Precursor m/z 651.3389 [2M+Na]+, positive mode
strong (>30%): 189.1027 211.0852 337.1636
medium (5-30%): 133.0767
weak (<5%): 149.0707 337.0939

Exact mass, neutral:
314.1743
Top-ranked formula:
C17H22N4O2
Q: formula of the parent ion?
C34H44N8NaO4+
Inferred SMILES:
CC1CN(Cc2noc(C(C)(C)C)n2)c2ccccc2NC1=O
MS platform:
Bruker timsTOF Pro 2
Which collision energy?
40 eV
CCS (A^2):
244.6
